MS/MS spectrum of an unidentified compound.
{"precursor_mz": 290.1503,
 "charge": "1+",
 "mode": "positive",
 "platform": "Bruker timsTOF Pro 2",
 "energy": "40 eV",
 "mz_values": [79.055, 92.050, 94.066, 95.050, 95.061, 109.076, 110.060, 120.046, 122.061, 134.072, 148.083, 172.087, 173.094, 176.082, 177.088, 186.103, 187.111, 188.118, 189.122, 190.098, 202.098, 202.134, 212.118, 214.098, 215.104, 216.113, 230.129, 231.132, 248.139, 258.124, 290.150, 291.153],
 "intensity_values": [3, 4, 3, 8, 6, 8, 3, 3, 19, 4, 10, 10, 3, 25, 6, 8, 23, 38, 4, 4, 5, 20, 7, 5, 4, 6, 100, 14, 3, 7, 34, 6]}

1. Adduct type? [M+H]+
2. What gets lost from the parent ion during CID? CH4O (methanol) to 258.124
3. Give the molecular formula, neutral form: C15H19N3O3
4. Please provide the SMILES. COC(=O)C1CCc2nnc(-c3cc(C)oc3C)n2CC1
